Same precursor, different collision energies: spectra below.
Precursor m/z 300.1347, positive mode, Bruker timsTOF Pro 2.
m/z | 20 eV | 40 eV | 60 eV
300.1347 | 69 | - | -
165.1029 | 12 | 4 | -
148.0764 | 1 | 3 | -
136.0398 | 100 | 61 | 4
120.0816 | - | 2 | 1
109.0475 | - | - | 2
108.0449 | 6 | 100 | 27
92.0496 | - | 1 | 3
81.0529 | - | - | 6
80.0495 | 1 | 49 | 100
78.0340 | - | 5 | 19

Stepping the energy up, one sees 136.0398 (C7H6NO2+) lose its lead to 80.0495 (C5H6N+).
Ion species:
[M+H]+
Can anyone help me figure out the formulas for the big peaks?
165.1029 C9H13N2O+, 136.0398 C7H6NO2+, 108.0449 C6H6NO+, 80.0495 C5H6N+, 78.0340 C5H4N+
Formula:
C16H17N3O3
In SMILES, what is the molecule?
O=C(Cn1ccccc1=O)NC1CCOC1c1cccnc1
